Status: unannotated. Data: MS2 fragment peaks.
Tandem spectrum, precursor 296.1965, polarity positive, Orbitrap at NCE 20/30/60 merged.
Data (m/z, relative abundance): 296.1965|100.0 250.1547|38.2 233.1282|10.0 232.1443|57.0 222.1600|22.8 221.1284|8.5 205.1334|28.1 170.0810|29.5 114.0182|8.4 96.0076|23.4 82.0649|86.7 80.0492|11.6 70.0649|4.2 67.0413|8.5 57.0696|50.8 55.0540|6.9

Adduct [M+H]+ -> M = 296.1965 - 1.0073 = 295.1892 Da
Entry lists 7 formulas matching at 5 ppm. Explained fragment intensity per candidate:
C15H25N3O3 -1.2 ppm, 83%
C10H26ClN7O +1.7 ppm, 57%
C9H26N7O2P +2.2 ppm, 82%
C8H22FN9O2 +4.0 ppm, 82%
The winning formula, C15H25N3O3, shows a -1.2 ppm deviation and RDBE 5.
Main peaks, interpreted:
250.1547 C13H20N3O2+, loss of ethanol (C2H6O)
233.1282 C13H17N2O2+, loss of C2H9NO
232.1443 C13H18N3O+, loss of C2H8O2
222.1600 C12H20N3O+, loss of C3H6O2
205.1334 C12H17N2O+, loss of C3H9NO2
96.0076 C4H2NO2+, loss of C11H24N2O
82.0649 C5H8N+, loss of C10H18N2O3
80.0492 C5H6N+, loss of C10H20N2O3
57.0696 C4H9+, loss of C11H17N3O3; butyl cation
Structural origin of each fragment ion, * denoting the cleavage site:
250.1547 *C1CN(C(=O)c2coc(C(C)(C)C)n2)CC1CN
233.1282 *CC1CN(C(=O)c2coc(C(C)(C)C)n2)CC1*
96.0076 *C(=O)c1coc(*)n1
57.0696 *C(C)(C)C
Confirmed: CCOC1CN(C(=O)c2coc(C(C)(C)C)n2)CC1CN (C15H25N3O3).
Why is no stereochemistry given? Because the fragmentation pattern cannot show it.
